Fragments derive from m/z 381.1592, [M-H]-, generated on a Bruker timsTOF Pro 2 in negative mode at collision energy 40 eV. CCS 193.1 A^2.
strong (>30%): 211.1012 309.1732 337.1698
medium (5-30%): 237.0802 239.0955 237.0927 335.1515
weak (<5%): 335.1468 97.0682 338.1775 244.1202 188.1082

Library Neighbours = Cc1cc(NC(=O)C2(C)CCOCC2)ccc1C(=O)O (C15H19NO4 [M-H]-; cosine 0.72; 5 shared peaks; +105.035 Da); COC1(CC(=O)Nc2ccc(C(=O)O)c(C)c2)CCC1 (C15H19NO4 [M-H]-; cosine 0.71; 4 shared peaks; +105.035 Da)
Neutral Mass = 382.1659
Formula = C19H27ClN2O4
Precursor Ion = C19H26ClN2O4-
Rdbe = 7
Smiles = c1cc(NC(=O)CC(C)(C)C)cc(C(=O)N(CC(=O)O)C(C)CC)c1Cl
Name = 2-[N-(butan-2-yl)-1-[2-chloro-5-(3,3-dimethylbutanamido)phenyl]formamido]acetic acid
